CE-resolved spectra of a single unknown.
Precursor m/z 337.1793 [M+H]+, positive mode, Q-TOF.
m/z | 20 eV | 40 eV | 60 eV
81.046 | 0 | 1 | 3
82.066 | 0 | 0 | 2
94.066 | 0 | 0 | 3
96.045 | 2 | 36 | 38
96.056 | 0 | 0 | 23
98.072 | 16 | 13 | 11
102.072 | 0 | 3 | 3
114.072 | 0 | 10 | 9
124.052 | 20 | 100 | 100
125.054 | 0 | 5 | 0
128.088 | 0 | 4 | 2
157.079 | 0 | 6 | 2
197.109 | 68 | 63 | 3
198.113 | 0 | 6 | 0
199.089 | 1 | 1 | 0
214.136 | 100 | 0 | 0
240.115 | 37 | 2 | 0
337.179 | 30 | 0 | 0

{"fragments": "240.115 C11H15FN3O2+, 214.136 C10H17FN3O+, 197.109 C10H14FN2O+, 98.072 C4H8N3+", "formula": "C15H21FN6O2", "smiles": "Cc1cc(CN2CC(F)CC2CNC(=O)Nc2ccn(C)n2)on1"}
